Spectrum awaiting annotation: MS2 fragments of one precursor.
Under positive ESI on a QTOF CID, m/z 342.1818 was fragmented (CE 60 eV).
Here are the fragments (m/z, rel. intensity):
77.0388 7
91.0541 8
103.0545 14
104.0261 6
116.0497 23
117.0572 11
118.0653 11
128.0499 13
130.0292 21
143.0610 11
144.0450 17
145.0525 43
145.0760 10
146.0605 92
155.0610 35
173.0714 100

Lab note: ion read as [M+H]+, so M = 342.1818 - 1.0073 = 341.1745 Da.
Accurate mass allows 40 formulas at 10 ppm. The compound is C19H23N3O3 (+1.7 ppm, 10 rings plus double bonds).
The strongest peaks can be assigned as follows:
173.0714 C10H9N2O+, loss of C9H15NO2
155.0610 C10H7N2+, loss of C9H17NO3
144.0450 C9H6NO+, loss of C10H18N2O2
143.0610 C9H7N2+, loss of C10H17NO3
130.0292 C8H4NO+, loss of C11H20N2O2
The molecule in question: N-cyclopropyl-2-(4-methyl-1-oxo-1,2-dihydrophthalazin-2-yl)-N-[(oxolan-3-yl)methyl]acetamide (C19H23N3O3), SMILES Cc1nn(CC(=O)N(CC2CCOC2)C2CC2)c(=O)c2ccccc12.
Some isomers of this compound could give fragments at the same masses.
